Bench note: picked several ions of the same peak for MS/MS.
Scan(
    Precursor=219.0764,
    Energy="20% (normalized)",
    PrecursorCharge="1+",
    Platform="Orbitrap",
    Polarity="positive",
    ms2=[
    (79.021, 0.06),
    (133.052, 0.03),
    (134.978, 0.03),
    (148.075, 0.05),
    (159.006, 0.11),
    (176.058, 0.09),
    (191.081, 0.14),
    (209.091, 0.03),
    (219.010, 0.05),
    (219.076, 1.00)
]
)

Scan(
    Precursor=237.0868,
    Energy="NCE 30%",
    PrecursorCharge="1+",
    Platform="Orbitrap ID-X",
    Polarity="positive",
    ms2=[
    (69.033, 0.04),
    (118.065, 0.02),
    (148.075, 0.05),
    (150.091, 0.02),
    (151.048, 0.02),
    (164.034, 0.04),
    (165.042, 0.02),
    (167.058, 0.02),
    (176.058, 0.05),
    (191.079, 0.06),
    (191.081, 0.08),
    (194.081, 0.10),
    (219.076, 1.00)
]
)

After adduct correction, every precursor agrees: 236.0797 from 219.0764 as [M+H-H2O]+; 236.0795 from 237.0868 as [M+H]+.
{"formula": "C11H12N2O4", "fragments": "from the [M+H]+ precursor, 219.076 C11H11N2O3+; 194.081 C10H12NO3+; 191.081 C10H11N2O2+; 176.058 C9H8N2O2+; 148.075 C9H10NO+", "smiles": "COc1ccc(C(=O)O)cc1N1CCNC1=O"}
